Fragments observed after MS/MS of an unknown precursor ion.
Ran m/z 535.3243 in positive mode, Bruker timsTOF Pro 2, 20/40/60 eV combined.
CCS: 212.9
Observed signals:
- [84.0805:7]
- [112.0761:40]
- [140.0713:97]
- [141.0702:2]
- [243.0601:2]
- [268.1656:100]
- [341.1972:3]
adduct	[2M+H]+
formula	C13H21N3O3
smiles	C1(=O)CCCCN1CC(=O)N1CCNC(=O)CC1C
